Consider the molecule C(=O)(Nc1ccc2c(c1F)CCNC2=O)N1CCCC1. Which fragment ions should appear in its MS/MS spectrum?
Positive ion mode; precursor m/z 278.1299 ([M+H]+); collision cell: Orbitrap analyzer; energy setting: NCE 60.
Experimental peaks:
peaks = [
    (55.054,30),
    (56.013,4),
    (70.065,2),
    (72.081,18),
    (98.060,14),
    (109.045,10),
    (116.049,5),
    (134.040,2),
    (134.060,4),
    (136.056,16),
    (146.040,41),
    (152.051,2),
    (162.035,22),
    (164.051,100),
    (178.030,3),
    (189.046,59),
    (190.030,3),
    (207.057,38)
]
